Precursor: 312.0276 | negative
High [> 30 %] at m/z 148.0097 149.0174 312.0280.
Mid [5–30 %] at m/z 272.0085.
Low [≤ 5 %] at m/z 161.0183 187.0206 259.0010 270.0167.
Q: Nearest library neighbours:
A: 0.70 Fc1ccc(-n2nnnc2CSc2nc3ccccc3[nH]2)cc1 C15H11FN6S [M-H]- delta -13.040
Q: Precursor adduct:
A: [M-H]-
Q: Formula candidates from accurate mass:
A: C7H4F5N7O2 (+0.7 ppm), C15H11N3OS2 (+1.7 ppm), C12H9F2N3O3S (+5.1 ppm); 77 CHNOPSFCl formulas within 10 ppm
Q: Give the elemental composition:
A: C15H11N3OS2
Q: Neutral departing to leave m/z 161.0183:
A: C7H5NOS
Q: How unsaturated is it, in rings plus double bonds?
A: 12
Q: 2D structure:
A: c1csc(-c2cnc(CSc3nc4ccccc4[nH]3)o2)c1
Q: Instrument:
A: Bruker timsTOF Pro 2
Q: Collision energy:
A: 20 eV
Q: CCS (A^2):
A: 171.2
